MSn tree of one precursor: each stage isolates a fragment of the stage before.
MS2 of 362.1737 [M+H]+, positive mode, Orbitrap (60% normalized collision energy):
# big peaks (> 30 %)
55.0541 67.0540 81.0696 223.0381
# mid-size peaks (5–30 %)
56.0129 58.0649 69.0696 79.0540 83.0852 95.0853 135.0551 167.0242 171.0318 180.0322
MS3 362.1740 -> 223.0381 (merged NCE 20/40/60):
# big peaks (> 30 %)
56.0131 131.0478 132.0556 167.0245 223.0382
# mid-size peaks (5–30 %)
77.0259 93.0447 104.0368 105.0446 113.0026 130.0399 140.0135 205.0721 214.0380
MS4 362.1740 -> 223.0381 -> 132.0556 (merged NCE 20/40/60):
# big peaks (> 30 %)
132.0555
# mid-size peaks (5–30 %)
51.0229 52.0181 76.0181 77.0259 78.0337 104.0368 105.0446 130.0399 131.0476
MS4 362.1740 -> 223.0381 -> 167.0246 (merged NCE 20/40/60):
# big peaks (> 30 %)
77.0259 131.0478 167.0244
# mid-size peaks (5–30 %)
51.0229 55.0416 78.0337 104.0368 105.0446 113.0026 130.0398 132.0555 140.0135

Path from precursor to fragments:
C18H25ClN5O+ -(C9H17N)-> C9H8ClN4O+ -(C2H2ClNO)-> C7H6N3+
C18H25ClN5O+ -(C9H17N)-> C9H8ClN4O+ -(C2H2NO)-> C7H6ClN3+
Assigned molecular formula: C18H24ClN5O. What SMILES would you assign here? O=C(NCCc1cnc2c(Cl)cnn2c1)N1CC(C2CCCCC2)C1.
